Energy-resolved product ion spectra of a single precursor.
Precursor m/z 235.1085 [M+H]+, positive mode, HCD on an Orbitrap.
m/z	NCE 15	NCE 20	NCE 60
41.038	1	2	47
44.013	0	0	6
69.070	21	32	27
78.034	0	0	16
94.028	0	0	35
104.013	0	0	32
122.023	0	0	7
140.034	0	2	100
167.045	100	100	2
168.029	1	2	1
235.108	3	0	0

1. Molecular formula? C12H14N2O3
2. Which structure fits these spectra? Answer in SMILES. CC1(NC(=O)c2cccc(C(=O)O)n2)CCC1
